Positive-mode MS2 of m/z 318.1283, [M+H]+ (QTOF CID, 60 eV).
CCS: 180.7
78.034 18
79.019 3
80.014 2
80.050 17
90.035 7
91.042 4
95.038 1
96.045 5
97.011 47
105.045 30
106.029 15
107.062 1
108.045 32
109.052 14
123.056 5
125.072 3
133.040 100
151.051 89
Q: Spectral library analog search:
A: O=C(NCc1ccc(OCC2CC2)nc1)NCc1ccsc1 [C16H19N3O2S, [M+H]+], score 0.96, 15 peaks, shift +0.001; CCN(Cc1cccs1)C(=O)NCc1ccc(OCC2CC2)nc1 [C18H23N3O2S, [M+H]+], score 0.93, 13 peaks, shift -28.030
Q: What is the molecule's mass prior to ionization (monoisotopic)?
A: 317.1198
Q: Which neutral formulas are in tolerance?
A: C13H18ClF2N5 (-2.7 ppm), C16H19N3O2S (+3.9 ppm), C13H23ClF3NS (+5.8 ppm); 50 CHNOPSFCl formulas within 10 ppm
Q: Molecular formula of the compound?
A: C16H19N3O2S
Q: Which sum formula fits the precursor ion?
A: C16H20N3O2S+
Q: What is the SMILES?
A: O=C(NCc1ccc(OCC2CC2)nc1)NCc1cccs1
